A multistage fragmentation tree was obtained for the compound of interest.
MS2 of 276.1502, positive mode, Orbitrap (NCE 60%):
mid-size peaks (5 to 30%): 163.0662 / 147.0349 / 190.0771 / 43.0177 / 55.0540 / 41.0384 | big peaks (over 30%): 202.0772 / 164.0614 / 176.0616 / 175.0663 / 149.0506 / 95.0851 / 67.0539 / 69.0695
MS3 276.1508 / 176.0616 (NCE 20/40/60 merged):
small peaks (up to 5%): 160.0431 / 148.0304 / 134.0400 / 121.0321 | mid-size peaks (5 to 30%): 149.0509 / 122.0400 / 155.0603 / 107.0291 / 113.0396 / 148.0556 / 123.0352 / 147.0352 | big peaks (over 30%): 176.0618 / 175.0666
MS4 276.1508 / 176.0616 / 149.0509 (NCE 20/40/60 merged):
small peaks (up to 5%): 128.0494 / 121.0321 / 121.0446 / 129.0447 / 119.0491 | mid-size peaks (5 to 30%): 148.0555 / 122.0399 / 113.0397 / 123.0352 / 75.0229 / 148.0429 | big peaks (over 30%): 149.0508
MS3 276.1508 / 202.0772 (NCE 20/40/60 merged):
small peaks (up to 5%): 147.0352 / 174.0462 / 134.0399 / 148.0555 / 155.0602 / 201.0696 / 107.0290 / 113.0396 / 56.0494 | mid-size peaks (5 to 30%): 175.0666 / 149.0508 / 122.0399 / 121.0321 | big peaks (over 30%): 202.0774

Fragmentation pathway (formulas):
C15H19FN3O+, minus C6H12O gives C9H7FN3+, minus CHN gives C8H6FN2+
C15H19FN3O+, minus C4H10O gives C11H9FN3+
Name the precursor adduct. [M+H]+. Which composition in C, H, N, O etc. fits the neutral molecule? C15H18FN3O. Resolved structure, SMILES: n1cnc2ccc(F)cc2c1NCC1CCC(C)(C)O1.
